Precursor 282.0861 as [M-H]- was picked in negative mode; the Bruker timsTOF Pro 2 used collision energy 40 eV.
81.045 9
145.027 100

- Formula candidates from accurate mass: C13H12F3N3O (+0.5 ppm), C16H11F2N3 (+4.5 ppm), C9H14N7O2P (-4.5 ppm), C9H19FN3O2PS (+5.0 ppm); 28 CHNOPSFCl formulas within 10 ppm
- Composition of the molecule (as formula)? C13H12F3N3O
- What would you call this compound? 1-methyl-N-{[4-(trifluoromethyl)phenyl]methyl}-1H-pyrazole-5-carboxamide
- Write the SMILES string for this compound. Cn1nccc1C(=O)NCc1ccc(C(F)(F)F)cc1
